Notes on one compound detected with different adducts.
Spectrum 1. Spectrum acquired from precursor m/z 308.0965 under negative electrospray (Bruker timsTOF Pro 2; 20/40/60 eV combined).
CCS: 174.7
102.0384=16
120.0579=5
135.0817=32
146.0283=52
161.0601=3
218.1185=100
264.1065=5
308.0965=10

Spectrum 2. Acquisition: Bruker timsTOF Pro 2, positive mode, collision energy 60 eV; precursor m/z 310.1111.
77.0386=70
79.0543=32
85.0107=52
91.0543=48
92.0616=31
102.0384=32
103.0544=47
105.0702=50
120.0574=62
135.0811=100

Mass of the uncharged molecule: 309.1038 from 308.0965 as [M-H]-; 309.1038 from 310.1111 as [M+H]+.
Question: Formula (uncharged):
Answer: C15H19NO4S
Question: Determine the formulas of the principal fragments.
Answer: from the [M-H]- precursor, 264.1065 C14H18NO2S-; 218.1185 C13H16NO2-; 146.0283 C5H8NO2S-; 135.0817 C9H11O-; 102.0384 C4H8NS-
Question: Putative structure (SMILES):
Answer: C1CSCC1(NC(=O)Cc1ccc(C)c(OC)c1)C(=O)O
Question: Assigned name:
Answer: 3-[2-(3-methoxy-4-methylphenyl)acetamido]thiolane-3-carboxylic acid
